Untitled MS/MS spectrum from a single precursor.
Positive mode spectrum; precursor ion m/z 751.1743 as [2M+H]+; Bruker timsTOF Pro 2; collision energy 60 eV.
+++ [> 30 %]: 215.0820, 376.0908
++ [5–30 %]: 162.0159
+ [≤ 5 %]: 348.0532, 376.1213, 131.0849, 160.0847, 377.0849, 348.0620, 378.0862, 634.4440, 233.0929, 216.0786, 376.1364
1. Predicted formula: C16H17N5O2S2
2. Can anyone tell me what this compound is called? N-[5-(ethylsulfanyl)-1,3,4-thiadiazol-2-yl]-3-(2-hydroxy-3,4-dimethylphenyl)-1H-pyrazole-5-carboxamide
3. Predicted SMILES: CCSc1nnc(NC(=O)c2cc(-c3ccc(C)c(C)c3O)n[nH]2)s1
